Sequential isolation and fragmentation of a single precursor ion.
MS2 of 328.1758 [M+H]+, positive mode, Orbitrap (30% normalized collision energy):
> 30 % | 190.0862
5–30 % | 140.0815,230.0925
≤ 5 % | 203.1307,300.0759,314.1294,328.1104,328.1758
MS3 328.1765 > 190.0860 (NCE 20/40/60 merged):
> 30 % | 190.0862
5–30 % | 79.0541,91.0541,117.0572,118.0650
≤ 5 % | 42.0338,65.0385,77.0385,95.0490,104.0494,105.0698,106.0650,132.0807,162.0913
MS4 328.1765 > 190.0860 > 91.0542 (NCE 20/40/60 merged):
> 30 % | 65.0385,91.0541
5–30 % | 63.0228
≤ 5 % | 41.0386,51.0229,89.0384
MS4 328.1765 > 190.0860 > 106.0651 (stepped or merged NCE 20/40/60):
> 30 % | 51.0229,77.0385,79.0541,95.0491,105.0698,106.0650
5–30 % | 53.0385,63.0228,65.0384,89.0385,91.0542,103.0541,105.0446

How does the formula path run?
C17H22N5O2+ -(C6H10N4)-> C11H12NO2+ -(C4H4O2)-> C7H8N+
FORMULA: C17H21N5O2
SMILES: O=C(c1ccc(N2CCOCC2)cc1)N1CC(Cn2ccnn2)C1
